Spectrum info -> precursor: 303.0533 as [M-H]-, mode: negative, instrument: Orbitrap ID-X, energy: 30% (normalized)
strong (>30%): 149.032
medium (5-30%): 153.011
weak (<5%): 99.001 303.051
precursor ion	C11H10F3N4OS-
formula	C11H11F3N4OS
smiles	Cc1cc(C(F)(F)F)nn1CCC(=O)Nc1nccs1
